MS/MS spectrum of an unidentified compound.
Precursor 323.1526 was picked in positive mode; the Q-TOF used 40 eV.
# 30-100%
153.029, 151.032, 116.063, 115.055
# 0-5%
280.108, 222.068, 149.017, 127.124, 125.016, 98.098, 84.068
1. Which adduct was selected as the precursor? [M+H]+
2. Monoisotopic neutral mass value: 322.1448
3. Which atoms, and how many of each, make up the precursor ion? C17H24ClN2O2+
4. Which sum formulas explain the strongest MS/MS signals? 151.032 C9H8Cl+, 116.063 C9H8+, 115.055 C9H7+
5. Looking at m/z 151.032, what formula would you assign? C9H8Cl+
6. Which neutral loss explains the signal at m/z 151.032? C8H16N2O2
7. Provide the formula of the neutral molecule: C17H23ClN2O2
8. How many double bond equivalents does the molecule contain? 7
9. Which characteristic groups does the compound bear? amide, alcohol, tertiary amine, benzene ring, piperazine, aryl chloride
10. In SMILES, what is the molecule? CC(O)CN1CCN(C(=O)C2(c3ccc(Cl)cc3)CC2)CC1
